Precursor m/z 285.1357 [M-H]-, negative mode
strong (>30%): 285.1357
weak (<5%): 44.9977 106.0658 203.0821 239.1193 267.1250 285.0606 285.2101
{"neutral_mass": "286.1430", "candidate_formulas": "C15H18N4O2 (0.0 ppm), C9H24Cl2N6 (-3.4 ppm), C10H18F4N4O (+4.6 ppm); 12 CHNOPSFCl formulas within 5 ppm", "formula": "C15H18N4O2", "rdbe": "9", "smiles": "Cn1nccc1C1CCCCN1C(=O)c1ccc[nH]c1=O", "instrument": "Orbitrap ID-X", "collision_energy": "NCE 20%"}
